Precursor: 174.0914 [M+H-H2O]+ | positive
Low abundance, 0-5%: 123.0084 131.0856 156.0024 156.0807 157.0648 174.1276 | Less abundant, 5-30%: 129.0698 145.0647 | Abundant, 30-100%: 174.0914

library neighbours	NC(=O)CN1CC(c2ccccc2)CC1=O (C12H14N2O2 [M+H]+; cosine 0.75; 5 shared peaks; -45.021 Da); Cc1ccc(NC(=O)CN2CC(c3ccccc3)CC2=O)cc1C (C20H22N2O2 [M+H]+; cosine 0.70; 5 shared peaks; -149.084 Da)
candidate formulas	C11H13NO2 (+0.3 ppm), C6H14ClN5 (+4.8 ppm)
formula	C11H13NO2
smiles	OC(=O)C1CNCC1c1ccccc1
instrument	Orbitrap ID-X
collision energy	NCE 15
